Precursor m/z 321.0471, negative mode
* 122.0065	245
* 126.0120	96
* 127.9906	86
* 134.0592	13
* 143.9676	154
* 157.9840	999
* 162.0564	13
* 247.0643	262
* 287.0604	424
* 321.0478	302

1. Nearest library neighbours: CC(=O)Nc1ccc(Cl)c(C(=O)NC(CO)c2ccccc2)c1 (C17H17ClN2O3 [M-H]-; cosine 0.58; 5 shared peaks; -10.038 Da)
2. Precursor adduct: [M-H]-
3. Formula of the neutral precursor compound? C15H15ClN2O2S
4. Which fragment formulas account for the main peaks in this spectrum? 157.9840 C6H5ClNS-; 143.9676 C5H3ClNS-; 122.0065 C6H4NS-
5. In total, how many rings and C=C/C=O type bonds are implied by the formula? 9
6. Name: 2-[(5-chloropyridin-2-yl)sulfanyl]-N-[(3-methoxyphenyl)methyl]acetamide
7. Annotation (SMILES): c1(Cl)ccc(SCC(=O)NCc2cccc(OC)c2)nc1
8. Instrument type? Bruker timsTOF Pro 2
9. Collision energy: 20 eV
10. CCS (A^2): 172.7
